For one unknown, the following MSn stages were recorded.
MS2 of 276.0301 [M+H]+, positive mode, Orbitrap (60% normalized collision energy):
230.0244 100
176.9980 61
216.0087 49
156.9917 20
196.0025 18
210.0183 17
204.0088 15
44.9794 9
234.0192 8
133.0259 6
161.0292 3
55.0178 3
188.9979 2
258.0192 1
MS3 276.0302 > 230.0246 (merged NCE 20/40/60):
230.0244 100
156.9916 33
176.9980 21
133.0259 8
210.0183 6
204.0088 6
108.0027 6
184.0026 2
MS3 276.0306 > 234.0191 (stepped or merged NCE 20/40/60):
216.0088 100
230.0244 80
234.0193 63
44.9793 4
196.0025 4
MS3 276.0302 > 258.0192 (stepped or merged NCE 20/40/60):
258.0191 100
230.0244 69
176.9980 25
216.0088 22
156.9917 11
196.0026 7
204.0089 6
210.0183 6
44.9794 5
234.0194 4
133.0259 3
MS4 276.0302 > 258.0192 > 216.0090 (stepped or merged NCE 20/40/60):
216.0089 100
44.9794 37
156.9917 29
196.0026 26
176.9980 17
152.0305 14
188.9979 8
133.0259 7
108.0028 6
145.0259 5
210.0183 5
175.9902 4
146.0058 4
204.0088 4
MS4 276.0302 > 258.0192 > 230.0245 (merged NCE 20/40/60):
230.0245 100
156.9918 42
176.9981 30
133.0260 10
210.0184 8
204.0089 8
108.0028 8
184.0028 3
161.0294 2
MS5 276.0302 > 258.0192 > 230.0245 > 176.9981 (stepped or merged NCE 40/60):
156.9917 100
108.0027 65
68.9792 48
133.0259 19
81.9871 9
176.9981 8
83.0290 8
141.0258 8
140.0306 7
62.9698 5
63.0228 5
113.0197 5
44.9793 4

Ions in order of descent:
C11H9F3NO2S+ -(CH2O2)-> C10H7F3NS+
C11H9F3NO2S+ -(C2H2O)-> C9H7F3NOS+
C11H9F3NO2S+ -(H2O)-> C11H7F3NOS+ -(C2H2O)-> C9H5F3NS+
C11H9F3NO2S+ -(H2O)-> C11H7F3NOS+ -(CO)-> C10H7F3NS+ -(C3H3N)-> C7H4F3S+
What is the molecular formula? C11H8F3NO2S. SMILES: O=C(O)CCc1nc2cc(C(F)(F)F)ccc2s1. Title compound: 3-[5-(trifluoromethyl)-1,3-benzothiazol-2-yl]propanoic acid.
